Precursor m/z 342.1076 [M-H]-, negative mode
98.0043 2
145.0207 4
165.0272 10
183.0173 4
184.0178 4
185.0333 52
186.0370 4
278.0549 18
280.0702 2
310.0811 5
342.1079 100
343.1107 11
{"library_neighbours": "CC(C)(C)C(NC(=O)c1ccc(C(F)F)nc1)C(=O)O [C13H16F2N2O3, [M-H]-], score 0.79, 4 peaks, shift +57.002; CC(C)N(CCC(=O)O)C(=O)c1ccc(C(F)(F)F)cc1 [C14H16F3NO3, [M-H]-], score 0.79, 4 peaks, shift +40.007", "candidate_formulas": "C15H16F3N3O3 (+1.5 ppm), C14H21ClF3NO3 (-3.9 ppm), C12H23ClFN3O3S (+4.7 ppm), C15H22ClN3O2S (+8.0 ppm); 71 CHNOPSFCl formulas within 10 ppm", "formula": "C15H16F3N3O3", "fragments": "310.0811 C14H11F3N3O2-, 278.0549 C13H7F3N3O-, 185.0333 C8H4F3N2-, 183.0173 C8H2F3N2-, 165.0272 C8H3F2N2-", "smiles": "COC1CN(C(=O)c2n[nH]c3ccc(C(F)(F)F)cc23)CC1OC", "name": "3-[(3R,4S)-3,4-dimethoxypyrrolidine-1-carbonyl]-5-(trifluoromethyl)-1H-indazole", "instrument": "Bruker timsTOF Pro 2", "collision_energy": "20/40/60 eV combined", "ccs": "178.5"}
